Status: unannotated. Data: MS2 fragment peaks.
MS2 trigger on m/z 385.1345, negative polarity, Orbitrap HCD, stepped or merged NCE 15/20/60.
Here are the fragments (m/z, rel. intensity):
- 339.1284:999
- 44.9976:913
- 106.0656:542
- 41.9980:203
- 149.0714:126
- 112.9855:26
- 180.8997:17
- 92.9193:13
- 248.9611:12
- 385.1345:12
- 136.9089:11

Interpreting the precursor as [M+HCOO]- gives M = 385.1345 - 44.9982, i.e. 340.1363 Da.
27 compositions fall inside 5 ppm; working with C18H20N4OS (+1.5 ppm; RDBE 11).
Fragment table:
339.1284 C18H19N4OS-, loss of formic acid from the adduct (CH2O2)
149.0714 C8H9N2O-, loss of C11H12N2O2S
106.0656 C7H8N-, loss of C12H13N3O3S
41.9980 CNO-, loss of C18H21N3O2S; cyanate
Which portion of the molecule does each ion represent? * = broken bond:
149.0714 *NC(=O)Nc1ccccc1C
106.0656 *Nc1ccccc1C
Verdict: Cc1ccccc1NC(=O)NCCc1nc(-c2cccs2)cn1C (formula C18H20N4OS).
